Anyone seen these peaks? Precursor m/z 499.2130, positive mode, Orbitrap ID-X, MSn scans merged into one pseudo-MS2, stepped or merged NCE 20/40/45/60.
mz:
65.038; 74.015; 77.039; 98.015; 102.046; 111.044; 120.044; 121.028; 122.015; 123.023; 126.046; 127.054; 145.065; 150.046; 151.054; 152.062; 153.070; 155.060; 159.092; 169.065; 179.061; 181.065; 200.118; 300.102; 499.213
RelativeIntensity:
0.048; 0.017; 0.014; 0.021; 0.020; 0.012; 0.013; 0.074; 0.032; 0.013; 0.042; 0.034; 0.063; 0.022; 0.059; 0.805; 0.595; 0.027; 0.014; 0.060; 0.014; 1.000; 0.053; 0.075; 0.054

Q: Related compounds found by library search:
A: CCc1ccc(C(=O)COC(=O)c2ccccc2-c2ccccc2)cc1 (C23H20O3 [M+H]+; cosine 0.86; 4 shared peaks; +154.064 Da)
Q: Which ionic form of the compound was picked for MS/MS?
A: [M+H]+
Q: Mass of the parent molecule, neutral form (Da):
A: 498.2056
Q: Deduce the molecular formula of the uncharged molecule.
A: C32H26N4O2
Q: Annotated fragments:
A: 181.065 C13H9O+, 153.070 C12H9+, 152.062 C12H8+
Q: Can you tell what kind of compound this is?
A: Benzene and substituted derivatives / Anilides
Q: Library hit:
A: Conivaptan
Q: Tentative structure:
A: O=C(Nc1ccc(C(=O)N2CCc3[nH]c(C)nc3-c3ccccc32)cc1)c1ccccc1-c1ccccc1
